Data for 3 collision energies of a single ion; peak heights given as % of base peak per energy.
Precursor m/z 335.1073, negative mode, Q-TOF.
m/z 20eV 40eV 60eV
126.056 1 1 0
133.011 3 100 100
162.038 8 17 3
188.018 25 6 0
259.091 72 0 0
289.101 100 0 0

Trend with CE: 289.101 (C15H17N2O2S-) dominant early, 133.011 (C8H5S-) dominant late.
1. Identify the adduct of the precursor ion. [M+HCOO]-
2. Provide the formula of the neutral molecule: C15H18N2O2S
3. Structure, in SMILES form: c12ccccc1cc(CNC(=O)NC1(CCO)CC1)s2
